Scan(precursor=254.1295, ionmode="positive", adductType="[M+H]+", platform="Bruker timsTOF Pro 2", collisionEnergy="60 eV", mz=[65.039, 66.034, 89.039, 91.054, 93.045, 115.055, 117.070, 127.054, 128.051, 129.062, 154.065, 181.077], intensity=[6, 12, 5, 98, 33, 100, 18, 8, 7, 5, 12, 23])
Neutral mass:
253.1215
What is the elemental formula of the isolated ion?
C15H16N3O+
Annotated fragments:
117.070 C9H9+; 115.055 C9H7+; 93.045 C5H5N2+; 91.054 C7H7+; 66.034 C4H4N+
Formula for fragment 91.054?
C7H7+
Assign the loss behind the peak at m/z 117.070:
C6H7N3O
What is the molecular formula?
C15H15N3O
Structure, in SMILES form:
O=C(NCC1Cc2ccccc21)c1cnc(C)cn1
Q: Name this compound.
N-({bicyclo[4.2.0]octa-1,3,5-trien-7-yl}methyl)-5-methylpyrazine-2-carboxamide
